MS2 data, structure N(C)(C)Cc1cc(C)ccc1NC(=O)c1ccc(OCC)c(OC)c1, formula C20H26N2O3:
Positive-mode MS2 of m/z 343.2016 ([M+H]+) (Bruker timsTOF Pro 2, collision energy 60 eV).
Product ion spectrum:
peaks = [(77.0389, 15), (91.0547, 19), (93.0338, 8), (103.0547, 5), (108.0211, 23), (116.0500, 7), (117.0576, 7), (118.0656, 8), (123.0446, 54), (128.0501, 6), (146.0607, 56), (151.0396, 100)]
